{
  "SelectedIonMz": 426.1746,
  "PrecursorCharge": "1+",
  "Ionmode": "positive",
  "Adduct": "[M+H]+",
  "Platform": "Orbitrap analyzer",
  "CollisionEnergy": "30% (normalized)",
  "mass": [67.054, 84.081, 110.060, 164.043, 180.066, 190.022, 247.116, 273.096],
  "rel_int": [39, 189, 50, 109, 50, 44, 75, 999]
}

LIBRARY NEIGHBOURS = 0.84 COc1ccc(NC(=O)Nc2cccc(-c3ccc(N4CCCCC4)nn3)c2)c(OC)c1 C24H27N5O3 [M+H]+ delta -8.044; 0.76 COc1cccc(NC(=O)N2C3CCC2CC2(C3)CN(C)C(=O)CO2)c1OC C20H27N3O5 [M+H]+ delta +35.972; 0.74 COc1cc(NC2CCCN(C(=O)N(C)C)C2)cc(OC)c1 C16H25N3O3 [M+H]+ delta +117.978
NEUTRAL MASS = 425.1675
CANDIDATE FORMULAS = C19H22F3N5O3 (-0.4 ppm), C15H26F6N3O2P (+1.5 ppm), C22H21F2N5O2 (+2.3 ppm); 76 CHNOPSFCl formulas within 5 ppm
FORMULA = C19H22F3N5O3
SMILES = COc1ccc(NC(=O)N2CCC(Nc3cc(C(F)(F)F)ncn3)CC2)cc1OC
